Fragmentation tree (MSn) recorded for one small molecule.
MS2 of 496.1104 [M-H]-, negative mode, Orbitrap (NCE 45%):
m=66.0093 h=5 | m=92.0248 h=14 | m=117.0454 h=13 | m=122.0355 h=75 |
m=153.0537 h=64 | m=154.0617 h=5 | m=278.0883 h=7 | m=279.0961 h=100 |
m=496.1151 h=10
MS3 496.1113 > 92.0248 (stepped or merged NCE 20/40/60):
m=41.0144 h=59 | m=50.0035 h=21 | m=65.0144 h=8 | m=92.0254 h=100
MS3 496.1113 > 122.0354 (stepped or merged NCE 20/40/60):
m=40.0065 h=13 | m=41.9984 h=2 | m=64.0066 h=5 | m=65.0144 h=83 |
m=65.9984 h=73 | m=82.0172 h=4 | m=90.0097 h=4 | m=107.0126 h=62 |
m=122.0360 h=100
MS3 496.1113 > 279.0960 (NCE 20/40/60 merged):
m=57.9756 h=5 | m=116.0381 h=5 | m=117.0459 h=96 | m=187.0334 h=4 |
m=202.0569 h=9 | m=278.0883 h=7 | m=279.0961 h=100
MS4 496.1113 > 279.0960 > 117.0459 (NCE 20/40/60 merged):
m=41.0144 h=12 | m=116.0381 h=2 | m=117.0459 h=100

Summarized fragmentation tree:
C23H22N5O4S2- -(C19H20N2O4S2)-> C4H2N3-
C23H22N5O4S2- -(C18H18N2O3S2)-> C5H4N3O-
C23H22N5O4S2- -(C6H7N3O4S)-> C17H15N2S-
formula	C23H23N5O4S2
smiles	CCc1ccc(-c2csc(Nc3ccc(S(=O)(=O)Nc4cc(OC)nc(OC)n4)cc3)n2)cc1
